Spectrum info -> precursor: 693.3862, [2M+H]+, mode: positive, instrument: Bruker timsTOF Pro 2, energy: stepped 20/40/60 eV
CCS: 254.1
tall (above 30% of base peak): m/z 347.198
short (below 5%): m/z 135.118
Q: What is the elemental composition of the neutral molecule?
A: C19H26N2O4
Q: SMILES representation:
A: Cn1c(COC(=O)CC23CC4CC(CC(C4)C2)C3)cc(=O)n(C)c1=O
